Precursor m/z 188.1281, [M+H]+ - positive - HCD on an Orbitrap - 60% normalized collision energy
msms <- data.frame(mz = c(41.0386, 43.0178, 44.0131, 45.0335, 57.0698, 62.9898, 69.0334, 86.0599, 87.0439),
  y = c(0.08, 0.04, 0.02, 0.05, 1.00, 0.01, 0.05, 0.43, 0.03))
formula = C9H17NO3
class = Organic acids and derivatives > Carboxylic acids and derivatives > Amino acids, peptides, and analogues
smiles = CC(C)(C)C(=O)NCCCC(=O)O
name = Pivagabine
